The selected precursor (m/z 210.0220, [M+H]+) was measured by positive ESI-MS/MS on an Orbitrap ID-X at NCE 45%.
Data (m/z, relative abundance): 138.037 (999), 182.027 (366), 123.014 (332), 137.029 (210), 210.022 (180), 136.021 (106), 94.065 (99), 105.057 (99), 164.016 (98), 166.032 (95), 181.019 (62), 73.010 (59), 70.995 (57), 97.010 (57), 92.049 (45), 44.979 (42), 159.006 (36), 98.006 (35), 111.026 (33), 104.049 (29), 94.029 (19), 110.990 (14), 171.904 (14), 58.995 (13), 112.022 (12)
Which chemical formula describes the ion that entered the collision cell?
C9H8NO3S+
Losses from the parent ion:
CO (carbon monoxide) to 182.027, CO2 (carbon dioxide) to 166.032, CH2O2 (formic acid (or H2O + CO)) to 164.016
MolecularFormula:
C9H7NO3S
Resolved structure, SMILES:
Cc1sc(-c2ccco2)nc1C(=O)O
